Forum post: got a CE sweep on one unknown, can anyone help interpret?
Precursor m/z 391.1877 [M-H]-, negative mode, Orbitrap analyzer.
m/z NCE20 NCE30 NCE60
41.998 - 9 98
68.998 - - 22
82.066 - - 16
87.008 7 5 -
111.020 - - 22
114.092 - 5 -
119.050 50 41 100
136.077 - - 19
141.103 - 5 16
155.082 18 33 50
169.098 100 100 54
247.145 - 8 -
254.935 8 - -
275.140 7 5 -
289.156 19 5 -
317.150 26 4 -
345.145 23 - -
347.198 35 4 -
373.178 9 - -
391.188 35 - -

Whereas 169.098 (C8H13N2O2-) is the most intense fragment under gentle conditions, 119.050 (C8H7O-) prevails under harsh ones.
{"formula": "C20H28N2O6", "smiles": "CCOC(=O)C1OC1C(=O)NC(CC(C)C)C(=O)NCCc1ccc(O)cc1", "name": "JPM-OEt"}
